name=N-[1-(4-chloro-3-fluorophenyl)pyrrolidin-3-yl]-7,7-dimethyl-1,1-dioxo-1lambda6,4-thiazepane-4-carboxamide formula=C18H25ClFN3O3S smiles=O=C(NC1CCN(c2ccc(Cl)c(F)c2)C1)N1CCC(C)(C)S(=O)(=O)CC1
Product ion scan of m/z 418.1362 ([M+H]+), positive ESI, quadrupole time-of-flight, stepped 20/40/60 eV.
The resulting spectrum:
104.0172:6 122.0279:15 135.0488:2 156.0019:10 178.0906:21 196.0333:8 198.0489:33 213.0247:6 241.0548:61 418.1372:100
CCS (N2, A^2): 193.6
